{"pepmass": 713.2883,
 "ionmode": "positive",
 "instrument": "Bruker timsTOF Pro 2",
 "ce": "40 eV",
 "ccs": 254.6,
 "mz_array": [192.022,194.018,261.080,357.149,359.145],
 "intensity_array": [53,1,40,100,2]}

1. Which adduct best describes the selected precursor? [2M+H]+
2. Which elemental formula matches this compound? C19H21ClN4O
3. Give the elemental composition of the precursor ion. C38H43Cl2N8O2+
4. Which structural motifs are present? amide; benzene ring; indole; pyrrolidine; pyrazole; aryl chloride
5. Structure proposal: Cc1n[nH]c(C)c1C1CCCN1C(=O)c1c(Cl)c2ccccc2n1C
6. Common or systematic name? 3-chloro-2-[2-(3,5-dimethyl-1H-pyrazol-4-yl)pyrrolidine-1-carbonyl]-1-methyl-1H-indole
